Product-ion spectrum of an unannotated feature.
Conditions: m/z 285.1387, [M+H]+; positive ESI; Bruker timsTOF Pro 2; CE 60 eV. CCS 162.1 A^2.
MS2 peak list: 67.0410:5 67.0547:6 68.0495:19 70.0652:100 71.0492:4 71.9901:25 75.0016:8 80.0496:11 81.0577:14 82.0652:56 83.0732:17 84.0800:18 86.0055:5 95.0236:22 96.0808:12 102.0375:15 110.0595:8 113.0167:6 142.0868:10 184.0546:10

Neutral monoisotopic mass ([M+H]+): 285.1387 - 1.0073 = 284.1314 Da
Within 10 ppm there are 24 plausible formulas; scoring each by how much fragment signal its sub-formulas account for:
C9H21FN4O3S -1.5 ppm, 87%
C12H20N4O2S +2.6 ppm, 100%
C7H21ClN8S +5.6 ppm, 92%
Given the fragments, C12H20N4O2S is the most plausible formula (+2.6 ppm; RDBE 5).
Top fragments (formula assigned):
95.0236 C4H3N2O+, loss of C8H18N2OS
84.0800 C5H10N+, loss of C7H11N3O2S; tetrahydropyridinium (piperidine type)
83.0732 C5H9N+, loss of C7H12N3O2S
82.0652 C5H8N+, loss of C7H13N3O2S
81.0577 C5H7N+, loss of C7H14N3O2S
70.0652 C4H8N+, loss of C8H13N3O2S
68.0495 C4H6N+, loss of C8H15N3O2S
Likely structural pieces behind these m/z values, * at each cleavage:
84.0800 *C1CCCN(*)C1
83.0732 *C1CCCN(*)C1
82.0652 *C1CCCN(*)C1
81.0577 *C1CCCN(*)C1
Thus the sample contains methyl 3-{[3-(propan-2-yl)-1,2,4-thiadiazol-5-yl]amino}piperidine-1-carboxylate (C12H20N4O2S), drawn as COC(=O)N1CCCC(Nc2nc(C(C)C)ns2)C1.
